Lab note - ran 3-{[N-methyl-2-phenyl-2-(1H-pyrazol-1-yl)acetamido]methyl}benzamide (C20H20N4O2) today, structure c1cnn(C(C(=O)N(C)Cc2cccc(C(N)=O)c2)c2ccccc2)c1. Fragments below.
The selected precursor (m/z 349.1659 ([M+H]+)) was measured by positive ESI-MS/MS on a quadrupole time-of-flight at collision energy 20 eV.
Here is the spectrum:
Product m/z,relative abundance,annotation
120.081,3,C8H10N+
134.060,5,C8H8NO+
163.087,24,C9H11N2O+
210.092,9,
238.087,22,
238.123,8,C16H16NO+
253.134,32,C16H17N2O+
264.102,13,C17H14NO2+
281.129,100,C17H17N2O2+
349.167,45,C20H21N4O2+
Ion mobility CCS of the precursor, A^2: 178.5
